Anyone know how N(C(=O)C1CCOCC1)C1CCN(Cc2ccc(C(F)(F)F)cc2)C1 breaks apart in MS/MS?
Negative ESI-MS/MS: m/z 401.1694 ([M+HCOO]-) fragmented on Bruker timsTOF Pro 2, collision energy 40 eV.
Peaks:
-----
355.164 : 999 <C18H22F3N2O2->
335.158 : 172
325.153 : 94 <C17H20F3N2O->
186.053 : 291 <C9H7F3N->
166.047 : 68 <C9H6F2N->
166.043 : 46
154.090 : 35
128.071 : 273 <C6H10NO2->
-----
Ion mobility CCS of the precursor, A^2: 208.8
